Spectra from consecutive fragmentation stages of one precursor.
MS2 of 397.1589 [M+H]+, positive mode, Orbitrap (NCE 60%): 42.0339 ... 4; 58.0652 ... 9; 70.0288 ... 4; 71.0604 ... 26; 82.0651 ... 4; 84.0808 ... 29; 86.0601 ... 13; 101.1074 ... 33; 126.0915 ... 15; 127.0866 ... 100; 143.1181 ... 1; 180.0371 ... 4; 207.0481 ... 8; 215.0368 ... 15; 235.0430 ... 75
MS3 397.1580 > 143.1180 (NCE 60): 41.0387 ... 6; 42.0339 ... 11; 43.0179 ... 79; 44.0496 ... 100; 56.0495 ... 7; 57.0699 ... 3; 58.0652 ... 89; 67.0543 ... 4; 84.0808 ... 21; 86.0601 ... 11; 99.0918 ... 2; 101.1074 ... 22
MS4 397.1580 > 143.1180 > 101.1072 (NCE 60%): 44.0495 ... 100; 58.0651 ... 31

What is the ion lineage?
C17H20F3N6O2+ -(C10H5F3N4O)-> C7H15N2O+ -(C2H2O)-> C5H13N2+
What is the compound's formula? C17H19F3N6O2. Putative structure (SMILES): CC(=O)N1CCN(C(=O)Nc2ccn(-c3ncccc3C(F)(F)F)n2)C(C)C1.
